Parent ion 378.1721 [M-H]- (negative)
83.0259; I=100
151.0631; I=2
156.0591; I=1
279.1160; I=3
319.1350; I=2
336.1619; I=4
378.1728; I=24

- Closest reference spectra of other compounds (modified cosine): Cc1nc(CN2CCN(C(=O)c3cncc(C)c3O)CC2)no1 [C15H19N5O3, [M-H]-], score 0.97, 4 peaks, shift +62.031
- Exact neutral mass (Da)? 379.1790
- Candidate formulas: C11H28F2N5O5P (-0.6 ppm), C16H25N7O2S (+0.9 ppm), C9H28ClFN9O2P (+4.6 ppm); 68 CHNOPSFCl formulas within 10 ppm
- MolecularFormula: C16H25N7O2S
- Rings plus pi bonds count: 8
- Groups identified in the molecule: amide, tertiary amine, piperazine
- Structure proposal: CCCCc1nnc(NC(=O)CN2CCN(Cc3noc(C)n3)CC2)s1
- Instrument: Bruker timsTOF Pro 2
- Collision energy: stepped 20/40/60 eV
- Collision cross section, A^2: 198.7
